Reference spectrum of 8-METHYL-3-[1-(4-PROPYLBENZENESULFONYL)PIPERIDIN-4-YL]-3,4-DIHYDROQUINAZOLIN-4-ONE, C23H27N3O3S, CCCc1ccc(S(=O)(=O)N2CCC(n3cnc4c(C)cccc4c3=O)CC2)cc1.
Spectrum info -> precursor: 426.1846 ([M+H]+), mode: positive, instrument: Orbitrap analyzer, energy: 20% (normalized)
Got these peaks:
{426.185, 100}
{266.121, 46}
{161.071, 44}
{212.074, 25}
{264.106, 10}
{183.048, 4}
{343.111, 4}
